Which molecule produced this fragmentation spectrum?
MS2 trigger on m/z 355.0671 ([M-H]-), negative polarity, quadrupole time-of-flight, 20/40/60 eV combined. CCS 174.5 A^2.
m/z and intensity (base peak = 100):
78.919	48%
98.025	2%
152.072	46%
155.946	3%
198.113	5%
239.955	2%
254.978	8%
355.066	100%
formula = C15H21BrN2O3
smiles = c1cncc(Br)c1C(=O)NC1(CO)CC(OCC)C1(C)C
name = 3-bromo-N-[3-ethoxy-1-(hydroxymethyl)-2,2-dimethylcyclobutyl]pyridine-4-carboxamide
